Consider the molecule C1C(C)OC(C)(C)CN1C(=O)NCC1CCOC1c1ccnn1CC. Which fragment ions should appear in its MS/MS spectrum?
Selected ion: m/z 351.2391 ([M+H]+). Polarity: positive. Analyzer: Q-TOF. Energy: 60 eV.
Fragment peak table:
5–30 %: 149.108; 109.077
> 30 %: 167.119; 137.108; 121.077; 94.066; 81.045; 73.065
